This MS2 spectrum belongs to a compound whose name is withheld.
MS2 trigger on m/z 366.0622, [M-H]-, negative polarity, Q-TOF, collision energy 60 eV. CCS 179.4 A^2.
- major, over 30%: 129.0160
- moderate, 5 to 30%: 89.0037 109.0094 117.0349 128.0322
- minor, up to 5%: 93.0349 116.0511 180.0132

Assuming [M-H]-, what neutral mass results? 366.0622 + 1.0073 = 367.0695 Da.
Searched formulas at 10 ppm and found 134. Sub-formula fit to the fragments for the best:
C14H10N9O2P -0.1 ppm, 100%
C15H9F4N5O2 +0.7 ppm, 100%
C12H13N7O5S -1.1 ppm, 100%
C17H15F2NO4S +1.3 ppm, 100%
C20H12ClF2N3 +1.9 ppm, 100%
Fragment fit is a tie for C17H15F2NO4S and C14H10N9O2P. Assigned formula C17H15F2NO4S (+1.3 ppm, RDBE 10).
Observed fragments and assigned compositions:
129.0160 C6H3F2O-, loss of C11H11NO3S
117.0349 C8H5O-, loss of C9H9F2NO3S
116.0511 C8H6N-, loss of C9H8F2O4S
109.0094 C6H2FO-, loss of C11H12FNO3S
89.0037 C6HO-, loss of C11H13F2NO3S
Rough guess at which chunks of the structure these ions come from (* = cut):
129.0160 *Oc1ccc(F)c(F)c1
The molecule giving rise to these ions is CC(Oc1ccc(F)c(F)c1)C(=O)NC1CS(=O)(=O)c2ccccc21 (C17H15F2NO4S).
Remember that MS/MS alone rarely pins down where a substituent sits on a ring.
